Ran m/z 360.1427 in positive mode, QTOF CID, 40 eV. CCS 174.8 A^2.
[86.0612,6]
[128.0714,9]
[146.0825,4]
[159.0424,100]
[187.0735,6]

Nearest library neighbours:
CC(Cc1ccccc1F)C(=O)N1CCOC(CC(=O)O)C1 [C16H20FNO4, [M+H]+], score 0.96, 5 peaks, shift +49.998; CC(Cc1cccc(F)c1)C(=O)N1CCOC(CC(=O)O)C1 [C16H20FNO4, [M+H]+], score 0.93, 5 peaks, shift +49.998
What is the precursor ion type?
[M+H]+
Elemental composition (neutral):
C17H20F3NO4
Please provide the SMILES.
CC(Cc1cccc(C(F)(F)F)c1)C(=O)N1CCOC(CC(=O)O)C1
